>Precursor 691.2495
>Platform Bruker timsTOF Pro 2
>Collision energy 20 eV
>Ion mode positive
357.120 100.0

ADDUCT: [2M+Na]+
NEUTRAL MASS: 334.1304
FORMULA: C15H18F4N2O2
PRECURSOR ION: C30H36F8N4NaO4+
